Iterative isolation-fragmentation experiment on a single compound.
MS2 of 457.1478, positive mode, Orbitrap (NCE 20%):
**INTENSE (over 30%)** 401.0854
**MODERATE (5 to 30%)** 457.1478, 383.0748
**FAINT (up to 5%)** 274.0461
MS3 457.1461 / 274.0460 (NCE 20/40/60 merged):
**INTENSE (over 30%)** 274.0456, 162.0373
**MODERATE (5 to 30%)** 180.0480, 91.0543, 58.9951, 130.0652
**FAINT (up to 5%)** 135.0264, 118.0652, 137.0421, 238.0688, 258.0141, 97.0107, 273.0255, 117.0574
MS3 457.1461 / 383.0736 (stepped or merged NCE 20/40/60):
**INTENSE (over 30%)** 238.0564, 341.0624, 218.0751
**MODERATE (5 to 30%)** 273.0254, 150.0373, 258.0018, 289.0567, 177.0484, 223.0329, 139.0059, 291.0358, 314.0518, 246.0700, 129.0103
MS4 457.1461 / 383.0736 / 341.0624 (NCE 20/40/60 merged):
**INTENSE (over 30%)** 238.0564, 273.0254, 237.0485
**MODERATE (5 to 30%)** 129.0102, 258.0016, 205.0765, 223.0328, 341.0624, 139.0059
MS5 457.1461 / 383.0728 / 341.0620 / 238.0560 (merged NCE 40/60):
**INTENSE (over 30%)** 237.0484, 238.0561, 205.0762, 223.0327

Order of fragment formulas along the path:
C23H26ClN4O2S+, minus C8H13N3O2 gives C15H13ClNS+
C23H26ClN4O2S+, minus C4H10O gives C19H16ClN4OS+, minus C2H2O gives C17H14ClN4S+
Q: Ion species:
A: [M+H]+
Q: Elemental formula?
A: C23H25ClN4O2S
Q: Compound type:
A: Organoheterocyclic compounds > Thienodiazepines
Q: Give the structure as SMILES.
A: Cc1sc2c(c1C)C(c1ccc(Cl)cc1)=NC(CC(=O)OC(C)(C)C)c1nnc(C)n1-2
